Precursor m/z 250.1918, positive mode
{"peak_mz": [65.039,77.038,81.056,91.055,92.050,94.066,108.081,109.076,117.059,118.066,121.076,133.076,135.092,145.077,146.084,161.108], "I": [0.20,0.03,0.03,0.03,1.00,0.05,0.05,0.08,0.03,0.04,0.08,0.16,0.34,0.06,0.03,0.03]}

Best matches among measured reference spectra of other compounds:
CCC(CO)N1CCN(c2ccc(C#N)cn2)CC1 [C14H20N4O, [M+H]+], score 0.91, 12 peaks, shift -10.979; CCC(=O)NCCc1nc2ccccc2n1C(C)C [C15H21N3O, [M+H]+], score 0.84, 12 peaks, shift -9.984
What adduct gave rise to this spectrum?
[M+H]+
Molecular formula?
C14H23N3O
Give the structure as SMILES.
CCC(CO)N1CCN(c2cccc(C)n2)CC1
Instrument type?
Bruker timsTOF Pro 2
Collision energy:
60 eV
Collision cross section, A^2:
159.9
